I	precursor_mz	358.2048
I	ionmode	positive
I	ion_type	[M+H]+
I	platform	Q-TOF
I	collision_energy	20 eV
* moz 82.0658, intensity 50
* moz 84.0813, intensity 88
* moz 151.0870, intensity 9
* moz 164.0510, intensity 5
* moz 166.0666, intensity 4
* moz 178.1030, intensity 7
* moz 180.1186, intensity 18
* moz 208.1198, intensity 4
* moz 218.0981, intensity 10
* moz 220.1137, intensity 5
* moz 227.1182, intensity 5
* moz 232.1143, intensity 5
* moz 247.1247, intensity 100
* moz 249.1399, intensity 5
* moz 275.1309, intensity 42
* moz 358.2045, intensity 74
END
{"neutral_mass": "357.1965", "candidate_formulas": "C16H25F2N5O2 (-0.3 ppm), C10H27N7O7 (+0.9 ppm), C21H28ClN3 (+1.0 ppm), C19H24FN5O (+2.9 ppm); 38 CHNOPSFCl formulas within 10 ppm", "formula": "C19H24FN5O", "fragments": "275.1309 C14H16FN4O+; 208.1198 C9H14N5O+; 180.1186 C11H15FN+; 178.1030 C11H13FN+; 166.0666 C9H9FNO+; 164.0510 C9H7FNO+; 84.0813 C5H10N+; 82.0658 C5H8N+", "groups": "amide, secondary amine, benzene ring, piperidine, pyrrolidine, aryl fluoride", "smiles": "CC1CCN(C(=O)c2cn(C3CCNCC3)nn2)C1c1cccc(F)c1"}
